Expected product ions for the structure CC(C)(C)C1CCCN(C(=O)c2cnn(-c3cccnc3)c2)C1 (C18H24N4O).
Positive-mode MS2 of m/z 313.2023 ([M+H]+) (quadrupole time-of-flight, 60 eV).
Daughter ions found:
Small [0-5%]: 90.047, 174.067 [C9H8N3O+], 103.030
Medium [5-30%]: 79.042 [C5H5N+], 145.063, 201.078 [C10H9N4O+], 105.045, 121.040 [C6H5N2O+], 117.045, 131.061, 78.034 [C5H4N+], 119.061, 255.124 [C14H15N4O+], 90.034 [C6H4N+]
Large [30-100%]: 145.040 [C8H5N2O+], 172.051 [C9H6N3O+], 144.056 [C8H6N3+]
